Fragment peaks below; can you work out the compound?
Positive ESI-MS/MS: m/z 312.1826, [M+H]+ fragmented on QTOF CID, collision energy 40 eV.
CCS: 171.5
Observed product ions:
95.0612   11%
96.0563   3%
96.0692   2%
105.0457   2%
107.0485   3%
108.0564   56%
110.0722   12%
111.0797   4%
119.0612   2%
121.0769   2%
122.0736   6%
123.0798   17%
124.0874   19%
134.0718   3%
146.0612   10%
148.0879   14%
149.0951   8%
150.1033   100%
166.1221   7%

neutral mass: 311.1746
precursor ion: C17H22N5O+
formula: C17H21N5O
groups: methoxy, secondary amine, nitrile, benzene ring, pyrrolidine, pyrazole
smiles: COc1cc(CNC2CCN(c3cnn(C)c3)C2)ccc1C#N
